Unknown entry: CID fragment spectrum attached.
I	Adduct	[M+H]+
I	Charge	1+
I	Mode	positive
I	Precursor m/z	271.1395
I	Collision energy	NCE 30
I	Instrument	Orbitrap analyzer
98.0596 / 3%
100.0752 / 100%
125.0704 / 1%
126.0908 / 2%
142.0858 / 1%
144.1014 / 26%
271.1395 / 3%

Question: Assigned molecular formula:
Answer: C11H18N4O4
Question: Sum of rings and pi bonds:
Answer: 5
Question: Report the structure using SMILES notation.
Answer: Cc1ncc([N+](=O)[O-])n1CC(O)CN1CCOCC1
Question: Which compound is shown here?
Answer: Morinidazole (R enantiomer)
